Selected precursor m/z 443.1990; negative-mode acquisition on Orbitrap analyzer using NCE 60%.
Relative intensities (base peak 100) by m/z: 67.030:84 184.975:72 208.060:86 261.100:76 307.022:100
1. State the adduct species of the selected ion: [M-H]-
2. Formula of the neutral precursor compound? C24H29FN2O5
3. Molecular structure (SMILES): COc1cc(C(=O)N2CCCC(C)(C(=O)NCc3ccc(F)cc3)C2)cc(OC)c1OC
